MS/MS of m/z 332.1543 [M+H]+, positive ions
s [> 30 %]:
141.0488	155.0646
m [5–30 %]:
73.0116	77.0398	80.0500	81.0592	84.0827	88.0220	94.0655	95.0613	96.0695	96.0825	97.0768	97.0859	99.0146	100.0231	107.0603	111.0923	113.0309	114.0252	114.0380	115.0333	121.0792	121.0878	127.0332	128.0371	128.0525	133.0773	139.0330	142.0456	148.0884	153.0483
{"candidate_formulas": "C16H21N5OS (+1.0 ppm), C13H19F2N5O3 (+4.3 ppm), C15H25NO5S (+5.1 ppm); 43 CHNOPSFCl formulas within 10 ppm", "formula": "C16H21N5OS", "smiles": "Cc1csc(N2CCN(CC(=O)Nc3cccnc3)CC2C)n1", "instrument": "Bruker timsTOF Pro 2", "collision_energy": "60 eV", "ccs": "180.1"}
